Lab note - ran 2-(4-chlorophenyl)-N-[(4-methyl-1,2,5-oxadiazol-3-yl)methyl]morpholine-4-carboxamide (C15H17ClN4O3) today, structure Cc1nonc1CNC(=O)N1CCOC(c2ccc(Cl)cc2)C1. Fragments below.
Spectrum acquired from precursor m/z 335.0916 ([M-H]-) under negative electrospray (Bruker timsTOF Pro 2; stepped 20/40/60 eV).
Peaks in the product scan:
+++, 30-100%: 153.0114 166.0436 196.0534
++, 5-30%: 83.0255 335.0919
+, 0-5%: 181.0723
